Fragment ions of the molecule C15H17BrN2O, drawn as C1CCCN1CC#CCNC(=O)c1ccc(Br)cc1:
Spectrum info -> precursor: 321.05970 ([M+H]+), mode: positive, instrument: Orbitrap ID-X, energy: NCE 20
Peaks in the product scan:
m/z 72.08043 (14) = C4H10N+; m/z 122.09607 (20) = C8H12N+; m/z 140.10658 (2); m/z 182.94398 (16) = C7H4BrO+; m/z 249.98639 (100) = C11H9BrNO+; m/z 292.03370 (3) = C14H15BrNO+; m/z 321.06010 (50) = C15H18BrN2O+
